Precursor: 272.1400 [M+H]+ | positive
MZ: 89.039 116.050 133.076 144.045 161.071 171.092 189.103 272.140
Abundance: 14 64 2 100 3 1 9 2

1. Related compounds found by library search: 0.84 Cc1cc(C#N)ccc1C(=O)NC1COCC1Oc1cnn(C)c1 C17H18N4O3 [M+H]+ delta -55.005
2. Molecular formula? C15H17N3O2
3. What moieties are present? amide, benzene ring, indole, pyrrolidine
4. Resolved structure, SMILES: CC1CN(C(=O)c2ccc3cc[nH]c3c2)CC1C(N)=O
5. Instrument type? Bruker timsTOF Pro 2
6. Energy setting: 20/40/60 eV combined
7. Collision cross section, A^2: 162.9
